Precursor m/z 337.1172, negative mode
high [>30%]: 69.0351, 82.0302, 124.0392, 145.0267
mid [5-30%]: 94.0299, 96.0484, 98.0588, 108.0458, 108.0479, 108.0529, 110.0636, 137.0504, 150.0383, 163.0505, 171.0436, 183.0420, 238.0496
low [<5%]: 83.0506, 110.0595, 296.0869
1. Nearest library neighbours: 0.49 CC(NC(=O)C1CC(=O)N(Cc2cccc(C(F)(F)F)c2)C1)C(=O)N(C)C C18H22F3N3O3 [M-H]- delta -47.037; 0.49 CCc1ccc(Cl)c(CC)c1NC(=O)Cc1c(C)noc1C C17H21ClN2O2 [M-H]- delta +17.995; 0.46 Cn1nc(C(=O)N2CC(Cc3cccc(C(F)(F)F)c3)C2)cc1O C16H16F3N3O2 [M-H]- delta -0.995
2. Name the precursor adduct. [M-H]-
3. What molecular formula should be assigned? C17H17F3N2O2
4. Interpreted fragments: 145.0267 C7H4F3-, 124.0392 C6H6NO2-, 94.0299 C5H4NO-, 82.0302 C4H4NO-, 69.0351 C4H5O-
5. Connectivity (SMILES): Cc1noc(C)c1CC(=O)NC1CC1c1ccc(C(F)(F)F)cc1
6. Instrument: Bruker timsTOF Pro 2
7. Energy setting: 60 eV
8. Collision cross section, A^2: 180.0
